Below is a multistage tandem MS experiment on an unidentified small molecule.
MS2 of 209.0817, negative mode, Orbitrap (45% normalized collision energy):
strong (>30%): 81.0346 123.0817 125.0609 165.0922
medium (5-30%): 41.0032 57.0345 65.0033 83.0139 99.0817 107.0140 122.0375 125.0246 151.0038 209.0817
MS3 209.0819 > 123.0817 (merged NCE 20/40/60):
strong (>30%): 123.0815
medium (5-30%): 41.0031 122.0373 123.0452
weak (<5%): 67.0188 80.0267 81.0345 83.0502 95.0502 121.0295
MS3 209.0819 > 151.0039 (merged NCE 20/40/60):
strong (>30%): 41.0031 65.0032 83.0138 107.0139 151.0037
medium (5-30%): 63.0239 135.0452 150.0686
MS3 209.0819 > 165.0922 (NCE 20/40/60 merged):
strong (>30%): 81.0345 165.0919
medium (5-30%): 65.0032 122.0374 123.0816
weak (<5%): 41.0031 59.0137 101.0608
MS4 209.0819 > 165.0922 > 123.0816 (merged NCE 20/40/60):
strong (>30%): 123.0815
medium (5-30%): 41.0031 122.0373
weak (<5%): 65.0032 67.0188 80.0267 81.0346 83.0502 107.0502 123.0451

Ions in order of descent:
C11H13O4- -(C4H10)-> C7H3O4-
C11H13O4- -(CO2)-> C10H13O2- -(C2H2O)-> C8H11O-
ADDUCT: [M-H]-
FORMULA: C11H14O4
CLASS: Organic oxygen compounds > Organooxygen compounds > Carbonyl compounds
SMILES: CC(C)CC(=O)c1c(O)cc(O)cc1O
NAME: phlorisovalerophenone
